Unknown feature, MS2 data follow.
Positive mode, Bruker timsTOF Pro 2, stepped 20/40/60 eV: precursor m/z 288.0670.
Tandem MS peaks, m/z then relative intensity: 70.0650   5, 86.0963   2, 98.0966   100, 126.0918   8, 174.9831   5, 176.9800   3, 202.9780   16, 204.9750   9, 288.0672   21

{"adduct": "[M+H]+", "formula": "C12H15Cl2N3O", "smiles": "O=C(CN1CCCCC1)Nc1ncc(Cl)cc1Cl"}
